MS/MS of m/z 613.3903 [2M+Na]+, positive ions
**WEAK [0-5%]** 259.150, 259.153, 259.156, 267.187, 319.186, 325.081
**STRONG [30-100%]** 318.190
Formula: C14H25N5O2
Precursor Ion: C28H50N10NaO4+
Smiles: CCCn1c(C)nnc1CN1CCCC(O)(CC(N)=O)C1
Instrument: Bruker timsTOF Pro 2
Collision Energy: 40 eV
Ccs: 243.6
